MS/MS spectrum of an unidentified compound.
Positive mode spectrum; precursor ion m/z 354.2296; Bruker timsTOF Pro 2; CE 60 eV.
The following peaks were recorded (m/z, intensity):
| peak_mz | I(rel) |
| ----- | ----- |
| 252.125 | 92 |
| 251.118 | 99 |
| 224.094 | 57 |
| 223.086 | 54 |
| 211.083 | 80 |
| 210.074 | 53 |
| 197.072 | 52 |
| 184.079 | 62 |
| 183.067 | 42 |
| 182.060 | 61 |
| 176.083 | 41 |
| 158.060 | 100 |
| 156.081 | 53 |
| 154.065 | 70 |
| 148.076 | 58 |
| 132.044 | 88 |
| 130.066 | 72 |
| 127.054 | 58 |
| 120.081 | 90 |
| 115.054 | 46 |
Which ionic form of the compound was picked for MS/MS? [M+H]+
Key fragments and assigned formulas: 252.125 C14H14N5+; 197.072 C12H9N2O+; 183.067 C10H7N4+; 158.060 C10H8NO+; 132.044 C8H6NO+; 130.066 C9H8N+; 127.054 C10H7+; 115.054 C9H7+
Assign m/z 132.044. C8H6NO+
Elemental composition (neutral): C20H27N5O
How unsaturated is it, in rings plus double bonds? 10
Detected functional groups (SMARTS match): amide, tertiary amine, aniline nitrogen, benzene ring, pyrrolidine
Elucidated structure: c1(CN(CC)CC)cccc(NC(=O)c2ccc(N3CCCC3)nn2)c1
